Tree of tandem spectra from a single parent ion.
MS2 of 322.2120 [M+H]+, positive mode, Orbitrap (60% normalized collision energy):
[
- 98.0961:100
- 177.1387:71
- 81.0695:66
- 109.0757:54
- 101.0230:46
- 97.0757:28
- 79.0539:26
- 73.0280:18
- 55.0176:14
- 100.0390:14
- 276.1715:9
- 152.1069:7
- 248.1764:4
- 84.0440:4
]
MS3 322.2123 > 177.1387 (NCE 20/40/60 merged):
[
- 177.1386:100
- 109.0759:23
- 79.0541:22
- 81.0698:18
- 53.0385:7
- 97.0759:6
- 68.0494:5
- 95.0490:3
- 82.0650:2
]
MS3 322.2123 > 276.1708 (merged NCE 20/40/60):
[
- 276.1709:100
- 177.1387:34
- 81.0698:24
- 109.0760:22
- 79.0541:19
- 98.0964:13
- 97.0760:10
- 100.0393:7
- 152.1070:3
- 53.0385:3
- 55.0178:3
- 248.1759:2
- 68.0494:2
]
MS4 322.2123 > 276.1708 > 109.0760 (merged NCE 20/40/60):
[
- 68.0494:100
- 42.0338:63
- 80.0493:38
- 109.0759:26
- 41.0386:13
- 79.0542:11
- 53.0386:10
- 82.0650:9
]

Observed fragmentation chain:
C17H28N3O3+ -(C6H11NO3)-> C11H17N2+
C17H28N3O3+ -(C2H6O)-> C15H22N3O2+ -(C9H13NO2)-> C6H9N2+
- Give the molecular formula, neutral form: C17H27N3O3
- Please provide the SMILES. CCOC(=O)CCC(=O)N1CCC(Cn2nc(C)cc2C)CC1
